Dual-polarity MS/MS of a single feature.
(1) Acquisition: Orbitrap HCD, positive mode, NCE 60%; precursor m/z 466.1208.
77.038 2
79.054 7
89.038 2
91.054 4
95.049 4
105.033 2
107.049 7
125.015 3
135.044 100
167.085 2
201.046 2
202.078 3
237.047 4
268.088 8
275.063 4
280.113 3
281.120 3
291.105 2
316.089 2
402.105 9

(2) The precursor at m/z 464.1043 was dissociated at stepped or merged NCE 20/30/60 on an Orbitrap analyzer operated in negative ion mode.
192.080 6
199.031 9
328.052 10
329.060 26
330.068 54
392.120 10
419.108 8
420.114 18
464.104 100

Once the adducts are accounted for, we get 465.1135 from 466.1208 as [M+H]+, 465.1116 from 464.1043 as [M-H]-.
Formula: C29H20ClNO3
Q: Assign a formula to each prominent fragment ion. from the [M-H]- precursor, 420.114 C28H19ClNO-; 419.108 C28H18ClNO-; 392.120 C27H19ClN-; 330.068 C21H13ClNO-; 328.052 C21H11ClNO-
Suggested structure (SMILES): c1ccccc1C(=C1C(=O)N(Cc2cccc(C(=O)O)c2)c2ccccc21)c1ccc(Cl)cc1
